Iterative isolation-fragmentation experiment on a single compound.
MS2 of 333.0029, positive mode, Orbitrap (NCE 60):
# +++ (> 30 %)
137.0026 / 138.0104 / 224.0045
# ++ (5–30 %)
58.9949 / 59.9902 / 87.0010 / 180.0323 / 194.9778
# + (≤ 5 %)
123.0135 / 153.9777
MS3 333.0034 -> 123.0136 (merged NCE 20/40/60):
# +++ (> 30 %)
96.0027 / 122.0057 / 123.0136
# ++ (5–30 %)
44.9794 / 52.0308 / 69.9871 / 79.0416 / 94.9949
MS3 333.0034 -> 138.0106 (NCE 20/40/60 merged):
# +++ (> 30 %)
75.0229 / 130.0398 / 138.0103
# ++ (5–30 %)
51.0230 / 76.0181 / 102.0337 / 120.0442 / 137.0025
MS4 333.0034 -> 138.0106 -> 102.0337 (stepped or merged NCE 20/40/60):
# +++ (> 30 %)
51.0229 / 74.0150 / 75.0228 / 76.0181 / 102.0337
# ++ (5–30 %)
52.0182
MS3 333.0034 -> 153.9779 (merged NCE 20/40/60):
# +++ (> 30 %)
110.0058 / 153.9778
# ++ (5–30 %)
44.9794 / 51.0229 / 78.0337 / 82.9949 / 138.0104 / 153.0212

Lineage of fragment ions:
C14H10ClN4S2+ -(C8H5ClN3S)-> C6H5NS+
C14H10ClN4S2+ -(C8H6ClN3)-> C6H4NS2+
{"adduct": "[M+H]+", "formula": "C14H9ClN4S2", "smiles": "Clc1ccccc1-c1nnc2n1N=C(c1cccs1)CS2"}
